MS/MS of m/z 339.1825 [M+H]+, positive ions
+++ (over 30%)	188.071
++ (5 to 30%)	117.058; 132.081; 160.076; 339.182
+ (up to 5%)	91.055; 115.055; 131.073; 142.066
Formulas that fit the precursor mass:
C17H27N2O3P (-2.1 ppm), C19H22N4O2 (+2.8 ppm), C14H23ClN8 (+5.3 ppm); 37 CHNOPSFCl formulas within 10 ppm
From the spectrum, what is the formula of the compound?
C19H22N4O2
Assign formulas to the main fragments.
188.071 C11H10NO2+, 160.076 C10H10NO+, 132.081 C9H10N+, 117.058 C8H7N+
Which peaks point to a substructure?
91.055 = benzyl/tropylium
Can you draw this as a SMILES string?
Cc1ccc(NC(=O)c2ccc3c(c2)CCC(=O)N3C)c(N(C)C)n1
Common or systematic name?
N-[2-(dimethylamino)-6-methylpyridin-3-yl]-1-methyl-2-oxo-1,2,3,4-tetrahydroquinoline-6-carboxamide
MS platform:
Bruker timsTOF Pro 2
CE:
stepped 20/40/60 eV
CCS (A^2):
191.6
